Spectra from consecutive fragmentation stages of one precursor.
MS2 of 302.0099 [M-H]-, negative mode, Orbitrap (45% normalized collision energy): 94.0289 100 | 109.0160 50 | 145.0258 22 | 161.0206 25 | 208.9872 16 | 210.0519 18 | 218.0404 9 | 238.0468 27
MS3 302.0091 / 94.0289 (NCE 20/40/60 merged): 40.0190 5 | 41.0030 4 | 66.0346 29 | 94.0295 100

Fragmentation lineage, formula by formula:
C12H7F3NO3S-, minus C7H3F3O2S gives C5H4NO-
Formula: C12H8F3NO3S
Smiles: O=S(=O)(c1cccc(C(F)(F)F)c1)c1ccc(O)cn1
